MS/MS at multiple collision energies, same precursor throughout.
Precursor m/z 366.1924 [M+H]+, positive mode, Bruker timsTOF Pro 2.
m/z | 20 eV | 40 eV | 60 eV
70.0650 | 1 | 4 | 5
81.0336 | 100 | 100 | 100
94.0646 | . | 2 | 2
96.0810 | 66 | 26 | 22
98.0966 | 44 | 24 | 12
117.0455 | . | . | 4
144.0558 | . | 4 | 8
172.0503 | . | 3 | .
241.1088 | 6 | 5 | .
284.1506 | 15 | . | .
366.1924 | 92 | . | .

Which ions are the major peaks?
284.1506 C15H18N5O+, 98.0966 C6H12N+, 96.0810 C6H10N+, 81.0336 C5H5O+
Top-ranked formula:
C20H23N5O2
Inferred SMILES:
CN1CCC(N(Cc2ccco2)C(=O)c2cccc(-n3cccn3)n2)CC1
Which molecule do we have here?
N-[(furan-2-yl)methyl]-N-(1-methylpiperidin-4-yl)-6-(1H-pyrazol-1-yl)pyridine-2-carboxamide
